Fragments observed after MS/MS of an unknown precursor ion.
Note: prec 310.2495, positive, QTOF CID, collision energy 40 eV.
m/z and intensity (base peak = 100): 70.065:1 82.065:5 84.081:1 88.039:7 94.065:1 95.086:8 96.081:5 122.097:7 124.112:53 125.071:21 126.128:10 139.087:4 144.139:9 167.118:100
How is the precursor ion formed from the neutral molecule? [M+H]+
Formula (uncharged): C17H31N3O2
Best-matching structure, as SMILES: C=CCN1CCC(NC(=O)N(C)CC2CCCCC2O)CC1
Compound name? 3-[(2-hydroxycyclohexyl)methyl]-3-methyl-1-[1-(prop-2-en-1-yl)piperidin-4-yl]urea
